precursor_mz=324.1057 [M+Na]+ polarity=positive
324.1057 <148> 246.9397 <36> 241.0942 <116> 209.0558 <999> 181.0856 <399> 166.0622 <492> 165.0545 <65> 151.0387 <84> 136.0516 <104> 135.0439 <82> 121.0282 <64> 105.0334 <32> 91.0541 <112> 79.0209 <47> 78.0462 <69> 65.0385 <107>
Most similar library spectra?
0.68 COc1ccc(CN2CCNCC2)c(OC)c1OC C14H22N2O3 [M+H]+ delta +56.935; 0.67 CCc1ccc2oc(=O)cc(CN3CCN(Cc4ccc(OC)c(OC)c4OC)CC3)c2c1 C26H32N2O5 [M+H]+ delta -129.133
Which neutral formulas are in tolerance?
C12H17F2N5S (-2.6 ppm), C10H20FNO8 (-2.7 ppm), C14H15N5O3 (-3.4 ppm), C13H23Cl2F2N (-3.6 ppm), C8H20ClN5O5 (+3.9 ppm); 16 CHNOPSFCl formulas within 5 ppm
Top-ranked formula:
C14H15N5O3
Q: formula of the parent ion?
C14H15N5NaO3+
Structure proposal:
c1cc(C)cc2[nH]c(=O)c3c(C(=O)NCCOC)nnn3c12
Compound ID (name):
N-(2-METHOXYETHYL)-7-METHYL-4-OXO-4H,5H-[1,2,3]TRIAZOLO[1,5-A]QUINOXALINE-3-CARBOXAMIDE
Instrument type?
Orbitrap ID-X, MSn scans merged into one pseudo-MS2
Collision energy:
stepped or merged NCE 20/30/40/60
